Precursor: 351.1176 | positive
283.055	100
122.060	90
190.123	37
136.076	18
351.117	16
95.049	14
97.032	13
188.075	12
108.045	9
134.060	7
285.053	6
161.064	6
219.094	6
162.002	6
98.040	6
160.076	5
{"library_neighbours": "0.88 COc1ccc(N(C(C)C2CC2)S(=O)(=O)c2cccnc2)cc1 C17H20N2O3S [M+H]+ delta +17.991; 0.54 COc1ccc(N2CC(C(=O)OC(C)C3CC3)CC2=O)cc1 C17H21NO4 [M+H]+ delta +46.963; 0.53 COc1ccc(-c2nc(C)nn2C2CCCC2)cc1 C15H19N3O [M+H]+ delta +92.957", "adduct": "[M+H]+", "formula": "C17H19FN2O3S", "precursor_ion": "C17H20FN2O3S+", "fragments": "283.055 C12H12FN2O3S+, 190.123 C12H16NO+, 162.002 C5H5FNO2S+, 122.060 C7H8NO+, 95.049 C6H7O+", "smiles": "c1(S(=O)(=O)N(c2ccc(OC)cc2)C(C)C2CC2)cncc(F)c1", "instrument": "Bruker timsTOF Pro 2", "collision_energy": "stepped 20/40/60 eV", "ccs": "181.3"}
